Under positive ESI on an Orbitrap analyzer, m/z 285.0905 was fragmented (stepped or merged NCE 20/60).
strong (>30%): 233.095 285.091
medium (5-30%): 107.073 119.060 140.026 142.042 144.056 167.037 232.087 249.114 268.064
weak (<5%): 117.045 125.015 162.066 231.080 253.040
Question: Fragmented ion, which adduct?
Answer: [M+H]+
Question: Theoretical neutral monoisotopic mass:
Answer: 284.0829
Question: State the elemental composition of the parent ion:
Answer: C15H14ClN4+
Question: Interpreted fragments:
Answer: 233.095 C15H11N3+; 232.087 C15H10N3+; 144.056 C8H6N3+
Question: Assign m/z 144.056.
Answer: C8H6N3+
Question: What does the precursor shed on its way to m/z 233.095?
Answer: ClH3N
Question: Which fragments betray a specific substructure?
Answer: 125.015 = chlorobenzyl
Question: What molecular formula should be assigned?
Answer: C15H13ClN4
Question: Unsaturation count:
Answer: 11
Question: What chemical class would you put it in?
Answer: Organoheterocyclic compounds > Diazanaphthalenes > Benzodiazines
Question: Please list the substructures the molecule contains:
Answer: aniline nitrogen; benzene ring; pyrimidine; aryl chloride
Question: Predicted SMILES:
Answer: Nc1nc(Nc2ccc(C)c(Cl)c2)nc2ccccc12
Question: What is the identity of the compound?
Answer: RPW-24
